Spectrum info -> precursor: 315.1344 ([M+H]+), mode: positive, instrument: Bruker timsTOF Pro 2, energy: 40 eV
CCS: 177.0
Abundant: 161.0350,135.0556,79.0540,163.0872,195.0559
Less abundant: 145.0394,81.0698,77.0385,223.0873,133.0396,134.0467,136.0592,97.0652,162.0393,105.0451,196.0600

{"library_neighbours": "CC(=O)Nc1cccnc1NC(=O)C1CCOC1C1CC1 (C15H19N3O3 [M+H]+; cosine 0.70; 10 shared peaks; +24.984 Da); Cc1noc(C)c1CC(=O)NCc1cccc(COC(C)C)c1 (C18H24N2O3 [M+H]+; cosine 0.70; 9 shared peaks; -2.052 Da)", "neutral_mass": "314.1267", "candidate_formulas": "C17H18N2O4 (+1.5 ppm), C20H17F3 (-3.5 ppm), C8H23N6O3PS (-6.0 ppm), C7H20Cl2N10 (+6.9 ppm), C11H23ClN2O6 (+8.5 ppm); 47 CHNOPSFCl formulas within 10 ppm", "formula": "C17H18N2O4", "rdbe": "10", "smiles": "CCOc1ccc(C#N)cc1NC(=O)C1CC=CCC1C(=O)O", "name": "6-[(5-cyano-2-ethoxyphenyl)carbamoyl]cyclohex-3-ene-1-carboxylic acid"}
